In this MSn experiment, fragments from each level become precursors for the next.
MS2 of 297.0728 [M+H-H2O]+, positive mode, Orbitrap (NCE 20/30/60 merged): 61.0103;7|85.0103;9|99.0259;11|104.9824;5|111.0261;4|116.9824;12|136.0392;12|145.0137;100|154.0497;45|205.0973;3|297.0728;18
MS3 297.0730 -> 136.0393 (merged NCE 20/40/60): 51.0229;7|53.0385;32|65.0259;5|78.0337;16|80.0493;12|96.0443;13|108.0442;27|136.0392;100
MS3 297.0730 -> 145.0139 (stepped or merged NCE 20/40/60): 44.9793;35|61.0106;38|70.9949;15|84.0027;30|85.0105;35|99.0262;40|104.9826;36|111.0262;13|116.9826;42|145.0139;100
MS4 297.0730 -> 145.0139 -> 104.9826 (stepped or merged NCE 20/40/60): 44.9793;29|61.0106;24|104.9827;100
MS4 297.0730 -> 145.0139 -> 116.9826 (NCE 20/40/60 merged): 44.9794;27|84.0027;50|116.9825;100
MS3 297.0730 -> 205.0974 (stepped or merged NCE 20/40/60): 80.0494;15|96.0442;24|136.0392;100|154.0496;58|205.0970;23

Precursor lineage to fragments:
C13H17N2O2S2+ -(C6H11NS2)-> C7H6NO2+
C13H17N2O2S2+ -(C7H8N2O2)-> C6H9S2+ -(C3H4)-> C3H5S2+
C13H17N2O2S2+ -(C7H8N2O2)-> C6H9S2+ -(C2H4)-> C4H5S2+
C13H17N2O2S2+ -(C2H4S2)-> C11H13N2O2+
Deduce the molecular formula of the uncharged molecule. C13H18N2O3S2. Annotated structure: c1(=O)c(C(=O)NCC2(O)CSCCSC2)cccn1C.
